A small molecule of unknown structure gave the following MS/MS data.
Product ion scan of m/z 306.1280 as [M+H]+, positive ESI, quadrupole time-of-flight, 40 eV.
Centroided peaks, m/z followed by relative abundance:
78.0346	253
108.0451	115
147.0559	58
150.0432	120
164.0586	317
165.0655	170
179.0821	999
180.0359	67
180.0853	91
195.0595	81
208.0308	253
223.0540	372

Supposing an [M+H]+ ion, M works out to 306.1280 - 1.0073 = 305.1207 Da.
My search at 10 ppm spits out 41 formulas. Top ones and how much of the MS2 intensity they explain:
C8H19N9S2 +0.8 ppm, 89%
C15H19N3O2S +3.0 ppm, 100%
C10H20ClN7S +5.8 ppm, 100%
C8H16FN9OS +8.1 ppm, 91%
Coverage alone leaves C15H19N3O2S and C10H20ClN7S tied. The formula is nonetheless C15H19N3O2S (+3.0 ppm, RDBE 8).
Candidate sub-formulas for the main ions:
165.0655 C8H9N2O2+, loss of C7H11NS
164.0586 C8H8N2O2+, loss of C7H12NS
150.0432 C7H6N2O2+, loss of C8H14NS
108.0451 C6H6NO+, loss of C9H14N2OS
78.0346 C5H4N+, loss of C10H16N2O2S
It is 4-tert-butyl-N-(3-methoxypyridin-2-yl)-N-methyl-1,3-thiazole-5-carboxamide, C15H19N3O2S; SMILES string n1cccc(OC)c1N(C)C(=O)c1scnc1C(C)(C)C.
